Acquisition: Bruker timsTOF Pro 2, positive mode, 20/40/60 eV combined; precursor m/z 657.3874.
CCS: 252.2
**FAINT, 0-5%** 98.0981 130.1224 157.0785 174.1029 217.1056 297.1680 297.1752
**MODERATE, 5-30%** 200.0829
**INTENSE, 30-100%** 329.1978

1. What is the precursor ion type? [2M+H]+
2. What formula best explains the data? C18H24N4O2
3. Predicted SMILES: COC1CCCCC1NC(=O)NCc1cccc(-n2ccnc2)c1
